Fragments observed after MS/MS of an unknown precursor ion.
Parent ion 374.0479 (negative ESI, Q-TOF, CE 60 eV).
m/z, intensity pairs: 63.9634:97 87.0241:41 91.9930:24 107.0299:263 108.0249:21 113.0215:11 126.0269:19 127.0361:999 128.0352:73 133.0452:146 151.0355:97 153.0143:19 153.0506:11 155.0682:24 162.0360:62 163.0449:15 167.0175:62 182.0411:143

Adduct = [M-H]-
Formula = C16H13F4NO3S
Smiles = CC(C(=O)Nc1cc(F)ccc1F)S(=O)(=O)Cc1ccc(F)c(F)c1
